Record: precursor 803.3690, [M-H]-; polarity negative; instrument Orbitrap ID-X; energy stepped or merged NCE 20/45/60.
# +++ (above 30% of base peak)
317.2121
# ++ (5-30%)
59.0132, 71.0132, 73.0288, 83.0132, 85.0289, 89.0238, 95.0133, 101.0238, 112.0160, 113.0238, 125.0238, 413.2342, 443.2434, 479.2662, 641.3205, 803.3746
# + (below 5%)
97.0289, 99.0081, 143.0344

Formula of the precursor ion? C38H59O18-. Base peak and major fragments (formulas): 413.2342 C25H33O5-, 317.2121 C20H29O3-, 113.0238 C5H5O3-, 71.0132 C3H3O2-, 59.0132 C2H3O2-. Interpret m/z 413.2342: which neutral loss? C13H26O13. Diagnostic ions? 113.0238 = hexuronic-acid or hexose ring fragment, 59.0132 = acetate or sugar cross-ring ion. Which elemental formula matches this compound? C38H60O18. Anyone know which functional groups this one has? carboxylic acid, alcohol, glycoside. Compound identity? Rebaudioside B. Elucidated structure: C=C1CC23CCC4C(C)(C(=O)O)CCCC4(C)C2CCC1(OC1OC(CO)C(O)C(OC2OC(CO)C(O)C(O)C2O)C1OC1OC(CO)C(O)C(O)C1O)C3.
